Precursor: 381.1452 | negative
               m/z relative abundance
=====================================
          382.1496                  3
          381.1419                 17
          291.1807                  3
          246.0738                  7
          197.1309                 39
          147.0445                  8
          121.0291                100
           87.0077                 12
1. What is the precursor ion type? [M-H]-
2. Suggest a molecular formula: C21H22N2O5
3. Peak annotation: 246.0738 C13H12NO4-, 147.0445 C9H7O2-, 121.0291 C7H5O2-
4. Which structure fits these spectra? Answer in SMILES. COc1ccccc1N1CC(C(=O)N2CCOc3cc(O)ccc3C2)CC1=O
5. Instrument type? Bruker timsTOF Pro 2
6. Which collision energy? 20 eV
7. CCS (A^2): 199.8
